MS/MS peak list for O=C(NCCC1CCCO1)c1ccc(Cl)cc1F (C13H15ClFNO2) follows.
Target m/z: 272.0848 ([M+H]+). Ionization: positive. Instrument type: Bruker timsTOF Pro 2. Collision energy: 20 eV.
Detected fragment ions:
79.055	3	C6H7+
81.070	15	C6H9+
156.986	100	C7H3ClFO+
174.012	72	C7H6ClFNO+
186.012	35	C8H6ClFNO+
242.075	5	C12H14ClFNO+
254.075	16	C13H14ClFNO+
272.086	65	C13H16ClFNO2+
CCS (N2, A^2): 156.8
